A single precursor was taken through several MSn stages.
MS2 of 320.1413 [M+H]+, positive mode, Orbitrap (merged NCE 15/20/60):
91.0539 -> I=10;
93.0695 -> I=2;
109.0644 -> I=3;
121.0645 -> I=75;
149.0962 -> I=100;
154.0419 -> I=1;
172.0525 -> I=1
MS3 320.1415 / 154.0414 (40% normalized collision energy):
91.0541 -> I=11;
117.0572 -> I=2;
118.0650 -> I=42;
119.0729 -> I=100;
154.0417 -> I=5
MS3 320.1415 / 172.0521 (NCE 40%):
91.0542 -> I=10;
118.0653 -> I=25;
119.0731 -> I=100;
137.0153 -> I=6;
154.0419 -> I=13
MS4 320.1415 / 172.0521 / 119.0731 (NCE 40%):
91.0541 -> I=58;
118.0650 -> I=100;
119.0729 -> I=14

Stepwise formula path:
C18H23ClNO2+, minus C10H14O2 gives C8H9ClN+
C18H23ClNO2+, minus C10H12O gives C8H11ClNO+, minus ClH2O gives C8H9N+
MolecularFormula: C18H22ClNO2. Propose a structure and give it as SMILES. C(C)C(NCC(O)c1ccc(Cl)cc1)c1ccc(OC)cc1.
